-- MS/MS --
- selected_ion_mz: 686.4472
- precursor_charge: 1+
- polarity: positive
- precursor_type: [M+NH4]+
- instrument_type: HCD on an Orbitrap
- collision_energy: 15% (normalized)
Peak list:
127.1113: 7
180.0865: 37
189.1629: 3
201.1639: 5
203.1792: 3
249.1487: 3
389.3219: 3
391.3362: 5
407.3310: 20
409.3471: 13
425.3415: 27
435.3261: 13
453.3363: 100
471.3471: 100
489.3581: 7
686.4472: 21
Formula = C36H60O11
Smiles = CC(CCC(O)C(C)(C)O)C1CCC2(C)C3CCC4C(C)(C(=O)OC5OC(CO)C(O)C(O)C5O)C(O)CC(O)C45CC35CCC12C
